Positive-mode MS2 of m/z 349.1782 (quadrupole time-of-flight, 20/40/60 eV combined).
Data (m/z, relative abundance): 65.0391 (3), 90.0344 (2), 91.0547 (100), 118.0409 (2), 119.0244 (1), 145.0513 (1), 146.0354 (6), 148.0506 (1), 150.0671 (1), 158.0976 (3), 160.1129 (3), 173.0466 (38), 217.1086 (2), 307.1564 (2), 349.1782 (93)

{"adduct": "[M+H]+", "neutral_mass": "348.1699", "formula": "C19H20N6O", "smiles": "O=C(NC1CCN(Cc2ccccc2)C1)c1cccnc1-n1cncn1"}
